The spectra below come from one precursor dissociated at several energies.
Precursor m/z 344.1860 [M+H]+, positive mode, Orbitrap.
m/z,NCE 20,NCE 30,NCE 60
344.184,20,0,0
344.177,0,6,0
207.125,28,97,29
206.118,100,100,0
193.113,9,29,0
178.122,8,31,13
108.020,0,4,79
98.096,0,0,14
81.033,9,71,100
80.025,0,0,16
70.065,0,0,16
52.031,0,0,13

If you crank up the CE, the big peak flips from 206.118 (C12H16NO2+) to 81.033 (C5H5O+).
Q: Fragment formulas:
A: 207.125 C12H17NO2+, 206.118 C12H16NO2+, 178.122 C11H16NO+, 108.020 C6H4O2+, 98.096 C6H12N+, 81.033 C5H5O+, 80.025 C5H4O+, 70.065 C4H8N+
Q: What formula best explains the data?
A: C20H25NO4
Q: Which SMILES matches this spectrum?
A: N1(C(=O)c2ccc(COc3ccc(OCC)cc3)o2)CCC(C)CC1
